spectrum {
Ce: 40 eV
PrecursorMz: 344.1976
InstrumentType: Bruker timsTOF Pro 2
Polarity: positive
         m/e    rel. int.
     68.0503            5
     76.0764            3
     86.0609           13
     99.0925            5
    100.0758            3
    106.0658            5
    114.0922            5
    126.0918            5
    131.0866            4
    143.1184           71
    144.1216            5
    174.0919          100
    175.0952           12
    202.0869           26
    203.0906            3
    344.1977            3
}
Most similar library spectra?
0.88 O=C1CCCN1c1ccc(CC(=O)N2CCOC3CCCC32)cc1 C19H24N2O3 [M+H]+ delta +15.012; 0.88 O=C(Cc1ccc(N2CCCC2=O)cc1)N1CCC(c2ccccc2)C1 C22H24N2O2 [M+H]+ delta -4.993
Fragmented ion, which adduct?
[M+H]+
Mass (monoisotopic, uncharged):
343.1896
Possible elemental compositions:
C14H28F3N3OS (-0.6 ppm), C19H25N3O3 (+2.1 ppm), C17H30NO4P (-2.7 ppm), C9H26FN9O2S (-3.2 ppm); 40 CHNOPSFCl formulas within 10 ppm
Formula:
C19H25N3O3
Translate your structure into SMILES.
c1cc(N2CCCC2=O)ccc1CC(=O)N1CC2OCCN(C)C2C1
